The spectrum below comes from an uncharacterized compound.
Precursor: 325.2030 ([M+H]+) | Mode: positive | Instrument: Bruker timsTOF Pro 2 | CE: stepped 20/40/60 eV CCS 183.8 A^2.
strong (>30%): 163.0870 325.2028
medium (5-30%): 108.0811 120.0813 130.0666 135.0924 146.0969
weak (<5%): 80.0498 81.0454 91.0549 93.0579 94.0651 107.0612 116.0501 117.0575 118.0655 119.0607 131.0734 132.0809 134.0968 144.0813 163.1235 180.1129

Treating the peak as [M+H]+ leaves a neutral of 325.2030 - 1.0073 = 324.1957 Da.
A 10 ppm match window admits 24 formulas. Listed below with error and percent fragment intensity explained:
C16H25FN4O2 -1.3 ppm, 100%
C19H24N4O +2.2 ppm, 97%
C17H29N2O2P -2.9 ppm, 97%
C18H29ClN2O -3.4 ppm, 95%
C16H28N4OS -8.2 ppm, 97%
Tied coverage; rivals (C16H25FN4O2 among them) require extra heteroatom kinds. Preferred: C19H24N4O, +2.2 ppm, RDBE 10.
Formulas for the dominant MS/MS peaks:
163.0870 C9H11N2O+, loss of C10H14N2
146.0969 C10H12N+, loss of C9H13N3O
135.0924 C8H11N2+, loss of C11H14N2O
130.0666 C9H8N+, loss of C10H17N3O
120.0813 C8H10N+, loss of C11H15N3O
Substructures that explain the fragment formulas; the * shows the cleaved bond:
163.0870 *C(=O)c1n[nH]c2c1CCCCC2
146.0969 *CCCC(C*)c1ccncc1
135.0924 *c1n[nH]c2c1CCCCC2
On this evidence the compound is 4-(1-{1H,4H,5H,6H,7H,8H-cyclohepta[c]pyrazole-3-carbonyl}piperidin-3-yl)pyridine (C19H24N4O), SMILES C1CCc2[nH]nc(C(=O)N3CCCC(c4ccncc4)C3)c2CC1.
